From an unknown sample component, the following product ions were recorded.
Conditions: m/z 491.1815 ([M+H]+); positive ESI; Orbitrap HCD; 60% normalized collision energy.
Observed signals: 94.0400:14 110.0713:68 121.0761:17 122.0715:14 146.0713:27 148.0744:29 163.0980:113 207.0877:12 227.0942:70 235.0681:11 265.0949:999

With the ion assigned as [M+H]+, the free molecule has mass 491.1815 - 1.0073 = 490.1742.
Against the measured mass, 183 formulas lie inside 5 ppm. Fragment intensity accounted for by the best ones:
C22H23N10O2P -0.2 ppm, 100%
C23H22F4N6O2 +0.4 ppm, 100%
C23H23ClN10O -0.5 ppm, 100%
C20H26N8O5S -0.9 ppm, 100%
Same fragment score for C23H22F4N6O2 and C22H23N10O2P; reported formula C23H22F4N6O2 (error +0.4 ppm, RDBE 14).
Which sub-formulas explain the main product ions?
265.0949 C14H12F3N2+, loss of C9H11FN4O2
227.0942 C9H12FN4O2+, loss of C14H11F3N2
163.0980 C8H11N4+, loss of C15H12F4N2O2
Match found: C23H22F4N6O2 / c1c(C(C)Nc2nccc(N3C(=O)OCC3C(C)F)n2)ncc(-c2ccnc(C(F)(F)F)c2)c1C
Class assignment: Organoheterocyclic compounds > Pyridines and derivatives > Bipyridines and oligopyridines
